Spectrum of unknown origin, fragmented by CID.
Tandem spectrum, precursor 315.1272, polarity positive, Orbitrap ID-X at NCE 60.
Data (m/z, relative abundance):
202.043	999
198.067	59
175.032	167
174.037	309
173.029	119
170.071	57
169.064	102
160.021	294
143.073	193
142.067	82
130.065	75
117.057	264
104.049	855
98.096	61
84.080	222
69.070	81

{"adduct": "[M+H]+", "formula": "C16H18N4OS", "groups": "amide; thioether; pyridine; piperidine", "smiles": "O=C(CSc1ccc(-c2ccncc2)nn1)N1CCCCC1"}
